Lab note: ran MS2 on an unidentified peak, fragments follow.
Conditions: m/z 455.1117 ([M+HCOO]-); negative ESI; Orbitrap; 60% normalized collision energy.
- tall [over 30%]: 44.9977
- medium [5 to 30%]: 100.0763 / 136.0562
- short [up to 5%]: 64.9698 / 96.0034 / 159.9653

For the [M+HCOO]- case the neutral comes to 455.1117 - 44.9982 = 410.1135 Da.
Accurate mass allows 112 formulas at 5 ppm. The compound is C19H23FN2O3S2 (+0.2 ppm, 9 rings plus double bonds).
Fragment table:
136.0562 C8H7FN-, loss of C12H17NO5S2
100.0763 C5H10NO-, loss of C15H14FNO4S2
64.9698 HO2S-, loss of C20H23FN2O3S
Structure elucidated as CC(C)(C)C(=O)NCCc1ccc(S(=O)(=O)N2CCc3cc(F)ccc32)s1; its formula is C19H23FN2O3S2.
